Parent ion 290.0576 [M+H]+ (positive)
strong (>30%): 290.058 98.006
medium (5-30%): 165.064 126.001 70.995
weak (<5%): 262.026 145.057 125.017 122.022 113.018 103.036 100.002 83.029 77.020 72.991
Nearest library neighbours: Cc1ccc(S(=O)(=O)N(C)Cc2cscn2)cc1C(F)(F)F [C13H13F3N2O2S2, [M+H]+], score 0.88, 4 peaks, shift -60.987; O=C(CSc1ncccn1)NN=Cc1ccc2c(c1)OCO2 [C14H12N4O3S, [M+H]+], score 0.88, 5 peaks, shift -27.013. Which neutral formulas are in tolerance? C11H10F3N3OS (+2.3 ppm), C11H13FNO5P (-4.2 ppm), C9H12F4NO3P (+4.3 ppm), C13H11ClF3NO (+7.6 ppm); 52 CHNOPSFCl formulas within 10 ppm. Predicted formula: C11H10F3N3OS. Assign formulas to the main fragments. 165.064 C6H8F3N2+, 98.006 C4H4NS+. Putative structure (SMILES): FC(F)(F)C1(c2noc(Cc3cscn3)n2)CCC1. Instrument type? Bruker timsTOF Pro 2. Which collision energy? stepped 20/40/60 eV. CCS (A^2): 158.7.
